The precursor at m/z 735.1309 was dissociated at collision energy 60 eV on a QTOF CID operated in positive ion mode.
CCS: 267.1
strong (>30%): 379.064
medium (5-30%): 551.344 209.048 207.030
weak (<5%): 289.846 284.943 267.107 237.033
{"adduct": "[2M+Na]+", "formula": "C14H17ClN4O3S", "rdbe": "8", "name": "(3R)-1-{[1-(5-chloro-2-methoxyphenyl)-1H-pyrazol-4-yl]sulfonyl}pyrrolidin-3-amine", "smiles": "COc1ccc(Cl)cc1-n1cc(S(=O)(=O)N2CCC(N)C2)cn1"}
